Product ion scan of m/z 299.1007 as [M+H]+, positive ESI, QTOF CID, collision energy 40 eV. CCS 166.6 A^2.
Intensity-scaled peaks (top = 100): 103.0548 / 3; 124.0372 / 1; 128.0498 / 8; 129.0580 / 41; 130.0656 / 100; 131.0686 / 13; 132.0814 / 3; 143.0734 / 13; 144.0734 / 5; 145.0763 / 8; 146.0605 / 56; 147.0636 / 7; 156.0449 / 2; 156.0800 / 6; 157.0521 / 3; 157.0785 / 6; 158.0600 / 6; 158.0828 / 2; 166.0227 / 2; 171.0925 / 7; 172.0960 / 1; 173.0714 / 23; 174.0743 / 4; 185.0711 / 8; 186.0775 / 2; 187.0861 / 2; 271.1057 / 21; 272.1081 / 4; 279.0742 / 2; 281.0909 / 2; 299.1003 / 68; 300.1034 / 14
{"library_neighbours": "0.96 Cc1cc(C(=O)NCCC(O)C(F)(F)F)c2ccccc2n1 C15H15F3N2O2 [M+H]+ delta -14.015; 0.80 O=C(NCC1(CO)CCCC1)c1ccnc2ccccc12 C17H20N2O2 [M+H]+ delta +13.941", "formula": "C14H13F3N2O2", "name": "N-(4,4,4-trifluoro-3-hydroxybutyl)quinoline-4-carboxamide", "smiles": "O=C(NCCC(O)C(F)(F)F)c1ccnc2ccccc12"}
